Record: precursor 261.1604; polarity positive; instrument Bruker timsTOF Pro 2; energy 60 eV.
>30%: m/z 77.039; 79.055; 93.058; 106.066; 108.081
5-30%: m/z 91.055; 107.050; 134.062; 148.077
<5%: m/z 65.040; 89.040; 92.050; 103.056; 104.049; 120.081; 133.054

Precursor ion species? [M+H]+. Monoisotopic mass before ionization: 260.1525. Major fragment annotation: 106.066 C7H8N+, 93.058 C6H7N+, 77.039 C6H5+. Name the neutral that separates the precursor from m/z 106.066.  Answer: C8H13NO2. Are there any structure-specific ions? 77.039 = phenyl. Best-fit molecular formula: C15H20N2O2. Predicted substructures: amide, benzene ring. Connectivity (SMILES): O=C(NC1(C)CCC1)c1cccc(NC(C)=O)c1C. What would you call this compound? 3-acetamido-2-methyl-N-(1-methylcyclobutyl)benzamide.
